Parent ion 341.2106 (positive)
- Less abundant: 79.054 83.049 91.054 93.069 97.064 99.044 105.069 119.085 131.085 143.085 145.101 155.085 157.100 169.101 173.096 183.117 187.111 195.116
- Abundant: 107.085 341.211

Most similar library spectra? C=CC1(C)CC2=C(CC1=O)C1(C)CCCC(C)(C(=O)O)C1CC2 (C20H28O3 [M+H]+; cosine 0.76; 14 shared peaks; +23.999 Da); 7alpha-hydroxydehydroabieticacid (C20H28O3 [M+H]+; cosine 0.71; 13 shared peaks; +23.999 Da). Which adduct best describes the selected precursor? [M+H-H2O]+. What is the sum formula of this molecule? C22H30O4. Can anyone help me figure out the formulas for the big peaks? 173.096 C12H13O+; 107.085 C8H11+; 105.069 C8H9+; 97.064 C6H9O+; 91.054 C7H7+. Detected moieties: carboxylic acid, ketone, alcohol, steroid-type tetracycle. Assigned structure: C(=O)(O)CCC1(O)CCC2C3C=CC4=CC(=O)CCC4(C)C3CCC21C. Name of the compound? Canrenoic acid. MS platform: Orbitrap ID-X. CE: merged NCE 20/45/60.
